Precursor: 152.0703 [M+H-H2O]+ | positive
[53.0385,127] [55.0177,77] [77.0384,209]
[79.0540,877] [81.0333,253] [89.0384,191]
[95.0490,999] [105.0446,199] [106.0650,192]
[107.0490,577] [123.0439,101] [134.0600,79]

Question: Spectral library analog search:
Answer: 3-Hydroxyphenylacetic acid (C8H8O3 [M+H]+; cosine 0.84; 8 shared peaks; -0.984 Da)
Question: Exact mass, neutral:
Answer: 169.0739
Question: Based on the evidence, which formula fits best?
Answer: C8H11NO3
Question: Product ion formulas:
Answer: 107.0490 C7H7O+; 95.0490 C6H7O+; 81.0333 C5H5O+; 79.0540 C6H7+; 77.0384 C6H5+
Question: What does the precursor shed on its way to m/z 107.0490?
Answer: CH3NO
Question: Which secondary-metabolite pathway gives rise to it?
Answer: Alkaloids / Tyrosine alkaloids
Question: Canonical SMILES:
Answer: NCC(O)c1ccc(O)c(O)c1
Question: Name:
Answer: norepinephrine
Question: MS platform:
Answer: Orbitrap ID-X
Question: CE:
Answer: NCE 60
